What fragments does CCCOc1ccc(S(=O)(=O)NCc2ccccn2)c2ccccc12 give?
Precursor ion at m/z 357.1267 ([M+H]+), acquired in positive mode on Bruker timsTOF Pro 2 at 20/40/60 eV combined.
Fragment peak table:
s [>30%]:
143.050 159.045 171.023
m [5-30%]:
92.050 115.055 185.097 249.059 357.128
CCS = 187.5
